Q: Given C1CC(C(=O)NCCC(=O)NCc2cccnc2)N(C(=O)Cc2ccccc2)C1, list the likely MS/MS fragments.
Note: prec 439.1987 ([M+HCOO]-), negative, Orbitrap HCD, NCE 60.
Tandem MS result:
| m/z | rel. int. | ion |
|---|---|---|
| 113.072 | 100 | C5H9N2O- |
| 161.071 | 88 | C9H9N2O- |
| 149.071 | 48 | C8H9N2O- |
| 106.066 | 44 | C7H8N- |
| 44.998 | 26 |  |
| 41.998 | 22 | CNO- |
| 275.151 | 11 | C14H19N4O2- |
| 178.098 | 6 | C9H12N3O- |
| 82.029 | 4 | C4H4NO- |
| 133.040 | 4 | C7H5N2O- |
| 103.030 | 4 |  |
| 117.034 | 3 | C8H5O- |
